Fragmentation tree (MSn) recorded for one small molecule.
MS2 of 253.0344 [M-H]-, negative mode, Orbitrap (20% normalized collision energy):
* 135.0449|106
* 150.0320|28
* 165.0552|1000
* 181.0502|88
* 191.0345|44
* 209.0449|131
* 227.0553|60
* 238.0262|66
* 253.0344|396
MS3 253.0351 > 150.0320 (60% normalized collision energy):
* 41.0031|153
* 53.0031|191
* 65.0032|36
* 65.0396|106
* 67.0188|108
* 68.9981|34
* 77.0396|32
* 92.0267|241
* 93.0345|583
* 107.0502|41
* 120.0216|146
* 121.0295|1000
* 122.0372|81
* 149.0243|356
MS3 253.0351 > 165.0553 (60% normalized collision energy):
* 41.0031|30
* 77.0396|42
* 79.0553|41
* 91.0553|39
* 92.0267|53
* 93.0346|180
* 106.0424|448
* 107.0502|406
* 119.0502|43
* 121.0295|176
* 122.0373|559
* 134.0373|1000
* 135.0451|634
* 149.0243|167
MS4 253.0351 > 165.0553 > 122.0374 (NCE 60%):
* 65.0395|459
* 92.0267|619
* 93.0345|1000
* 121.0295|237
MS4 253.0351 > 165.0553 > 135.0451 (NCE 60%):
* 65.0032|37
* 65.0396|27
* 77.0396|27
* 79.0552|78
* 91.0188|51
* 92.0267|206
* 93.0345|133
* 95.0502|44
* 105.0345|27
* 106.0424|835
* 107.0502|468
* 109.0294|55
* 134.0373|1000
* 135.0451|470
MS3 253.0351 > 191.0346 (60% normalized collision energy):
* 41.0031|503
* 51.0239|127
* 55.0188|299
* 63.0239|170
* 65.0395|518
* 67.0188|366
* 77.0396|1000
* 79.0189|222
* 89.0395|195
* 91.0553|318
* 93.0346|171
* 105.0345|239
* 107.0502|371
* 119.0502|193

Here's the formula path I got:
C11H9O7- -(C3H3O4)-> C8H6O3-
C11H9O7- -(C2O4)-> C9H9O3- -(C2H3O)-> C7H6O2-
C11H9O7- -(C2O4)-> C9H9O3- -(CH2O)-> C8H7O2-
C11H9O7- -(CH2O3)-> C10H7O4-
- What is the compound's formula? C11H10O7
- Compound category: Benzene and substituted derivatives / Benzoic acids and derivatives
- Molecular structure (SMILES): COc1c(C)c(O)c(C(=O)O)c2c1C(=O)OC2O
- Any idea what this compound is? (+/-)-strobide B
